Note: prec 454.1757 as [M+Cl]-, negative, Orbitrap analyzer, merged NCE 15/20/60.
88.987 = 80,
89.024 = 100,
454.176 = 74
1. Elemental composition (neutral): C21H29N3O6
2. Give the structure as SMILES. CCOC(=O)C1CCN(C(=O)NC2CC(=O)N(c3ccc(OC)c(OC)c3)C2)CC1
